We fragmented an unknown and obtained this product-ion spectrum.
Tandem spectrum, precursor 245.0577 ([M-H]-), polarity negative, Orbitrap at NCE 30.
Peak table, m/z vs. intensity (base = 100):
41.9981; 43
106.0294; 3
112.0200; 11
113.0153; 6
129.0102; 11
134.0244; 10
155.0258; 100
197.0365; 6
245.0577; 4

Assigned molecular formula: C9H11FN2O5
SMILES: O=c1[nH]c(=O)n(C2CC(O)C(CO)O2)cc1F
Name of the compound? floxuridine
